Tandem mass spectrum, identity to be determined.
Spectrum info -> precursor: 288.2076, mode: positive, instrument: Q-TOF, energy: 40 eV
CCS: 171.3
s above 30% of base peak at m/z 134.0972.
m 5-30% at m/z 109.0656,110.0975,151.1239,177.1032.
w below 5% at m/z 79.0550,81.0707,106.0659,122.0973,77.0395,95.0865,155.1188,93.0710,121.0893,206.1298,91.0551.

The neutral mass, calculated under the [M+H]+ assumption, is 288.2076 - 1.0073 = 287.2003 Da.
A 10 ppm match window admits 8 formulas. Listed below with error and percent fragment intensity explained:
C17H25N3O +2.0 ppm, 100%
C7H23F2N9O +3.3 ppm, 67%
C10H22FN9 +7.3 ppm, 91%
Anyone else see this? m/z 109.0656 fits C7H9O+ from C17H25N3O but nothing from C10H22FN9.
On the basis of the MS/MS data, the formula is C17H25N3O (+2.0 ppm; 7 rings and double bonds).
Proposed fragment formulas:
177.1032 C10H13N2O+, loss of C7H13N
151.1239 C9H15N2+, loss of C8H11NO
134.0972 C9H12N+, loss of C8H14N2O
122.0973 C8H12N+, loss of C9H14N2O
110.0975 C7H12N+, loss of C10H14N2O
109.0656 C7H9O+, loss of C10H17N3
106.0659 C7H8N+, loss of C10H18N2O
81.0707 C6H9+, loss of C11H17N3O
79.0550 C6H7+, loss of C11H19N3O
Fragment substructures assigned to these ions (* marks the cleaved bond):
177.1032 *C(=O)NCCc1ncc(C)cc1C
151.1239 *NCCc1ncc(C)cc1C
134.0972 *CCc1ncc(C)cc1C
122.0973 *Cc1ncc(C)cc1C
Assigned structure Cc1cnc(CCNC(=O)C2NCC23CCCC3)c(C)c1; molecular formula C17H25N3O.
